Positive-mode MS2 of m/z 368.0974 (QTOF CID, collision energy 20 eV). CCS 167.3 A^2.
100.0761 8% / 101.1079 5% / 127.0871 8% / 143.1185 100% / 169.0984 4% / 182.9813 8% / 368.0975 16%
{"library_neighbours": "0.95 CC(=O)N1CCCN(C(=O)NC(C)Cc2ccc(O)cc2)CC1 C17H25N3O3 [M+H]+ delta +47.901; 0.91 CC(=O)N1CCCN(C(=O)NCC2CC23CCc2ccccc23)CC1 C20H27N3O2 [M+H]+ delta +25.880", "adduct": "[M+H]+", "formula": "C16H22BrN3O2", "rdbe": "7", "smiles": "CC(=O)N1CCCN(C(=O)NCc2cc(C)ccc2Br)CC1", "name": "4-acetyl-N-[(2-bromo-5-methylphenyl)methyl]-1,4-diazepane-1-carboxamide"}
